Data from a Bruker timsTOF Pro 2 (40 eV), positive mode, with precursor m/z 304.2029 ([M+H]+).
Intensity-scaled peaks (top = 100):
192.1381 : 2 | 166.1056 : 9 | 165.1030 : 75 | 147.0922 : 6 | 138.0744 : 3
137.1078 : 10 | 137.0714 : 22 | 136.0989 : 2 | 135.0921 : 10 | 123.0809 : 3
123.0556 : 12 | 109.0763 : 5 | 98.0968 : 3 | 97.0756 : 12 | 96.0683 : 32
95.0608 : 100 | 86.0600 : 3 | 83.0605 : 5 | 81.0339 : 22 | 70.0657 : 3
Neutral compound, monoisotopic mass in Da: 303.1947. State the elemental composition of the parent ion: C17H26N3O2+. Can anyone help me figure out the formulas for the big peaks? 165.1030 C9H13N2O+; 137.0714 C7H9N2O+; 96.0683 C5H8N2+; 95.0608 C5H7N2+; 81.0339 C5H5O+. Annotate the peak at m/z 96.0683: C5H8N2+. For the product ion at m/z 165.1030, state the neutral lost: C8H13NO. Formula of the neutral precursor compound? C17H25N3O2. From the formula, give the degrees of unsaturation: 7. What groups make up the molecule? secondary amine, furan, imidazole. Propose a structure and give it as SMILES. CC(CCc1ccco1)NC1CCCOC1c1nccn1C. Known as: (2S,3S)-N-[4-(furan-2-yl)butan-2-yl]-2-(1-methyl-1H-imidazol-2-yl)oxan-3-amine.
